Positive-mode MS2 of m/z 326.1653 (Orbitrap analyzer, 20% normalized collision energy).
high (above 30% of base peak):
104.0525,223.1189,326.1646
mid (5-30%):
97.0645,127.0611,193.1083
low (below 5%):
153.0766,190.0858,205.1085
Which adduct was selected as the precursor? [M+Na]+
State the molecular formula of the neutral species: C17H25N3S
Calculated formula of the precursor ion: C17H25N3NaS+
Main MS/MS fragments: 223.1189 C13H16N2Na+
